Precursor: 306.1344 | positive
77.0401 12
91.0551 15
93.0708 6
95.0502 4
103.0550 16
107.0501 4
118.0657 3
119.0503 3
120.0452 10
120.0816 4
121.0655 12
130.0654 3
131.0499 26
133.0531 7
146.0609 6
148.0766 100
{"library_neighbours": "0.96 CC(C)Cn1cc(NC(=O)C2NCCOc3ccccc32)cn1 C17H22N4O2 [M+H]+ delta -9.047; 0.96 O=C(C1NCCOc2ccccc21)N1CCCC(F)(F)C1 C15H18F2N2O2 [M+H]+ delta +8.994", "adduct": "[M+H]+", "neutral_mass": "305.1263", "formula": "C16H19NO5", "fragments": "148.0766 C9H10NO+; 131.0499 C9H7O+; 103.0550 C8H7+", "rdbe": "8", "name": "4-[2-(1-hydroxycyclobutyl)acetyl]-2,3,4,5-tetrahydro-1,4-benzoxazepine-5-carboxylic acid", "smiles": "O=C(O)C1c2ccccc2OCCN1C(=O)CC1(O)CCC1", "instrument": "Bruker timsTOF Pro 2", "collision_energy": "60 eV", "ccs": "167.7"}
